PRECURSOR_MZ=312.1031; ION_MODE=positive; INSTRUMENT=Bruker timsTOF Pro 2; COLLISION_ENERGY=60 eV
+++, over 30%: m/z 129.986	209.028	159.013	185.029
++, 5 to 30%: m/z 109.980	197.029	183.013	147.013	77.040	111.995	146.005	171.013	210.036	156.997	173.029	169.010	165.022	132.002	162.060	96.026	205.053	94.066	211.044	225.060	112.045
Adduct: [M+H]+
Formula: C13H15ClFN5O
Fragments: 209.028 C10H7ClFN2+, 197.029 C9H7ClFN2+, 185.029 C8H7ClFN2+, 159.013 C6H5ClFN2+, 129.986 C5H2ClFN+
Smiles: OC1(Cn2ccnn2)CCCN(c2ncc(Cl)cc2F)C1
